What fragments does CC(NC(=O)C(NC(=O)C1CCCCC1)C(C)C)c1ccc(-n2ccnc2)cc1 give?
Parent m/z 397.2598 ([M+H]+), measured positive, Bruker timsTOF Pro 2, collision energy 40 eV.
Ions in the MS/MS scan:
72.0810 146 C4H10N+
83.0859 116 C6H11+
144.0809 44
171.0922 999 C11H11N2+
182.1542 32 C11H20NO+
186.1022 23 C11H12N3+
188.1187 258 C11H14N3+
198.1032 23 C12H12N3+
243.1241 21 C13H15N4O+
287.1873 149 C16H23N4O+
397.2597 30 C23H33N4O2+
